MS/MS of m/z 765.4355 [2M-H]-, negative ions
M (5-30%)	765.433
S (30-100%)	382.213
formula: C22H29N3O3
precursor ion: C44H57N6O6-
fragments: 382.213 C22H28N3O3-
instrument: Bruker timsTOF Pro 2
collision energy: 20 eV
ccs: 274.5
